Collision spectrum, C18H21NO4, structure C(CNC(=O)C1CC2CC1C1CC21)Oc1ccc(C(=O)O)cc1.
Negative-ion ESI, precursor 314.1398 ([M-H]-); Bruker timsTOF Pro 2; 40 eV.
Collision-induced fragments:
93.035:1.000 <C6H5O->
92.027:0.165 <C6H4O->
137.024:0.061 <C7H5O3->
